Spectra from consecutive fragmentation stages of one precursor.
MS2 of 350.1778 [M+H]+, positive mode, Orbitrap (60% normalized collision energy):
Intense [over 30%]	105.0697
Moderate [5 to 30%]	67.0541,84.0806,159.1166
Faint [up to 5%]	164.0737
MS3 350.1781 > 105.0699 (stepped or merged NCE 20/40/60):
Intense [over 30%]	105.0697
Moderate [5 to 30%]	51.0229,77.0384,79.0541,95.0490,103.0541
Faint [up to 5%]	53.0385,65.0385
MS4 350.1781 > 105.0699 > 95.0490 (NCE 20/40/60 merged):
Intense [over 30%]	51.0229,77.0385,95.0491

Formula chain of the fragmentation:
C19H28NO3S+ -(C11H19NO3S)-> C8H9+
FORMULA: C19H27NO3S
SMILES: c1ccc(C2(C(=O)N3CCCC(S(C)(=O)=O)C3)CCCC2)cc1C
